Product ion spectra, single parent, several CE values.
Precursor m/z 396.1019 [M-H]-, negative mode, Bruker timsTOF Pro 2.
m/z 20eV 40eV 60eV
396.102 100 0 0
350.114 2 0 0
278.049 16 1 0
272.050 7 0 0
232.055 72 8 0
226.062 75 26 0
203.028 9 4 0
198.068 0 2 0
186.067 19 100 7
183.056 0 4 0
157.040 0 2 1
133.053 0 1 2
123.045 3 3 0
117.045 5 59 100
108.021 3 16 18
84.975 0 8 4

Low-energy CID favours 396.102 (C20H18N3O4S-), whereas high-energy CID favours 117.045 (C7H5N2-).
{"fragments": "278.049 C13H12NO4S-, 232.055 C11H10N3OS-, 226.062 C12H8N3O2-, 186.067 C10H8N3O-, 117.045 C7H5N2-", "formula": "C20H19N3O4S", "smiles": "COc1ccc(OCC(=O)N2CSCC2C(=O)Nc2ccc(C#N)cc2)cc1"}
